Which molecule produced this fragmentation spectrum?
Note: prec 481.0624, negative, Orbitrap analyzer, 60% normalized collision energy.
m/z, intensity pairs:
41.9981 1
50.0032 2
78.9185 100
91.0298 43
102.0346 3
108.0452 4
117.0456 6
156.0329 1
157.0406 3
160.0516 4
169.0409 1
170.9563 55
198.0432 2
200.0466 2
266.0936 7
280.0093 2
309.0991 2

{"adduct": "[M-H]-", "formula": "C21H19BrN6O3", "smiles": "NC(=O)c1nn(CC(=O)N2C(C(=O)Nc3cccc(Br)n3)CC3CC32)c2ccccc12", "name": "Complement factor D-IN-1"}
